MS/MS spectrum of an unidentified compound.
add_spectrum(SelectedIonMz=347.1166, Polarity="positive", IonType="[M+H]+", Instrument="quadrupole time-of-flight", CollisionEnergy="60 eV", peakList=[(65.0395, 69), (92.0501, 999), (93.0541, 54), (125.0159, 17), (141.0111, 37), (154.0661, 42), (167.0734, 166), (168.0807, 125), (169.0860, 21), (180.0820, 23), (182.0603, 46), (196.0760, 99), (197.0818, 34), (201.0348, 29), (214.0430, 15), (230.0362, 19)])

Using [M+H]+, the arithmetic 347.1166 - 1.0073 gives 346.1093 Da for M.
Mass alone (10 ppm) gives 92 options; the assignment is C18H19ClN2O3, error +2.6 ppm, RDBE 10.
Peak-by-peak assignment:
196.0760 C13H10NO+, loss of C5H10ClNO2
182.0603 C12H8NO+, loss of C6H12ClNO2
168.0807 C12H10N+, loss of C6H10ClNO3
167.0734 C12H9N+, loss of C6H11ClNO3
154.0661 C11H8N+, loss of C7H12ClNO3
92.0501 C6H6N+, loss of C12H14ClNO3
65.0395 C5H5+, loss of C13H15ClN2O3
It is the C18H19ClN2O3 compound drawn as O=C(O)C1CCCN1Cc1cc(Cl)ccc1OCc1cccnc1.
